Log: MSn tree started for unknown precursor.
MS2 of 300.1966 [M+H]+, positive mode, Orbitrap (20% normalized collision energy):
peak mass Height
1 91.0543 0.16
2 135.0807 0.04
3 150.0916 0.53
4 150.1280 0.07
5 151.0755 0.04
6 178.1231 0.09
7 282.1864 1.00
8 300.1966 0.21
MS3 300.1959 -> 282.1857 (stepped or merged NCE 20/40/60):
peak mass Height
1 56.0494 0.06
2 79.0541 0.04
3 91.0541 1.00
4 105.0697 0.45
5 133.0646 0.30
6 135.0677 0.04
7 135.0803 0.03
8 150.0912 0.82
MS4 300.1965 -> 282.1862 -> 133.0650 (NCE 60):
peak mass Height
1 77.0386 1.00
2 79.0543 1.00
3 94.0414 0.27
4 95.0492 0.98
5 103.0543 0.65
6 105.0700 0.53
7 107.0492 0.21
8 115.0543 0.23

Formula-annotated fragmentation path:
C19H26NO2+ -(H2O)-> C19H24NO+ -(C10H15N)-> C9H9O+
formula	C19H25NO2
class	Benzenoids > Benzene and substituted derivatives > Phenylpropanes
smiles	CC(CCc1ccccc1)NC(C)C(O)c1ccc(O)cc1
name	Lopac-N-153
